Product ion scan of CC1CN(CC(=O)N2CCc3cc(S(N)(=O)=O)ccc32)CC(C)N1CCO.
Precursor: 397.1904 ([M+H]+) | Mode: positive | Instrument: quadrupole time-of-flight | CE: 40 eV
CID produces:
397.1888  18 | 296.1062  7 | 171.1499  100 | 156.1265  65 |
128.1074  7 | 126.1150  13 | 125.1083  10 | 112.1126  6 |
102.0915  50 | 84.0808  42
